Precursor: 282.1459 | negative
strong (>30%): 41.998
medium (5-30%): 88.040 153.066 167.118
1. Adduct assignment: [M-H]-
2. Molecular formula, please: C13H21N3O4
3. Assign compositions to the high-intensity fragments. 167.118 C9H15N2O-, 88.040 C3H6NO2-, 41.998 CNO-
4. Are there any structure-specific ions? 41.998 = cyanate
5. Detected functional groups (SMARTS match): amide; imide; methoxy; urea
6. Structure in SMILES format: COCC(=O)NCCCN1C(=O)NC2(CCCC2)C1=O
7. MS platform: Orbitrap ID-X
8. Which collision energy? 60% (normalized)
